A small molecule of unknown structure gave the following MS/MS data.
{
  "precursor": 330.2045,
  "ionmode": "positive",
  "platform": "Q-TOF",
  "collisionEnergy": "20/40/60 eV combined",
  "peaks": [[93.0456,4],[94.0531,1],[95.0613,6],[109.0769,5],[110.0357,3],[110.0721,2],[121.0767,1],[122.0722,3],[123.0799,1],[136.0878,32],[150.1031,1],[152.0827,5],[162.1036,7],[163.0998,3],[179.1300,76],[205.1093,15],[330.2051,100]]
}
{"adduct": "[M+H]+", "formula": "C16H23N7O", "groups": "urea, piperazine, pyrazole, pyrimidine", "smiles": "CCCn1cc(NC(=O)N2CCN(c3ccnc(C)n3)CC2)cn1"}
